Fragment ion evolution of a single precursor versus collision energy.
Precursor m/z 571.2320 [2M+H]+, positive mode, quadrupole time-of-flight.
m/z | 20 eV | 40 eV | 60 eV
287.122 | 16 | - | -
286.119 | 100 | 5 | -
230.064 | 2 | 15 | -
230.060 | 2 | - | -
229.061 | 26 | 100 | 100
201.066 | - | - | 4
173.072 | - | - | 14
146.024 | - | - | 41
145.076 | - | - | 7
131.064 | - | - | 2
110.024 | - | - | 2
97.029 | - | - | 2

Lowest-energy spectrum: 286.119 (C15H16N3O3+) on top. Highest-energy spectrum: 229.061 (C12H9N2O3+) on top.
Q: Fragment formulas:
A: 286.119 C15H16N3O3+, 229.061 C12H9N2O3+, 173.072 C10H9N2O+, 146.024 C8H4NO2+
Q: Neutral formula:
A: C15H15N3O3
Q: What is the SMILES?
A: c1(C)cc(C(=O)Nc2cccc(C(=O)NC3CC3)c2)no1
